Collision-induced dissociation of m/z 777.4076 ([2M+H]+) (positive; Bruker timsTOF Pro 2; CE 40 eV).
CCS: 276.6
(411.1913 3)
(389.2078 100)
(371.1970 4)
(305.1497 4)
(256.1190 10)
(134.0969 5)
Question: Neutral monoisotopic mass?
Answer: 388.1998
Question: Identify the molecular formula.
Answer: C21H28N2O5
Question: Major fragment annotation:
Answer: 389.2078 C21H29N2O5+, 371.1970 C21H27N2O4+, 305.1497 C16H21N2O4+, 256.1190 C12H18NO5+, 134.0969 C9H12N+
Question: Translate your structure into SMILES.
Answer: Cc1cccc(N2CC(C(=O)N(CCC(=O)O)C3CCOCC3)CC2=O)c1C
Question: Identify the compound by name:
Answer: 3-{1-[1-(2,3-dimethylphenyl)-5-oxopyrrolidin-3-yl]-N-(oxan-4-yl)formamido}propanoic acid
